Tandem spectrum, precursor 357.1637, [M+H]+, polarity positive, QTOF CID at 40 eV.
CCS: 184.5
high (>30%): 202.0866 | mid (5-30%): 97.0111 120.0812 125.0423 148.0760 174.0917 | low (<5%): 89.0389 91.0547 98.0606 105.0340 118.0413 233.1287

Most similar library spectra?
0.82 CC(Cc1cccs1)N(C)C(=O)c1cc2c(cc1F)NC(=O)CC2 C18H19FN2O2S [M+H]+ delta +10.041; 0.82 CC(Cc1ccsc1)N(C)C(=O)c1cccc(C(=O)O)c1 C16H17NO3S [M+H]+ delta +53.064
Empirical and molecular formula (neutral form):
C20H24N2O2S
Characteristic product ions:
91.0547 = benzyl/tropylium
What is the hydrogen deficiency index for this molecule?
10
Structure, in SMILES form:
c1cc(C(=O)N(C)C(C)Cc2ccsc2)ccc1CN1CCCC1=O
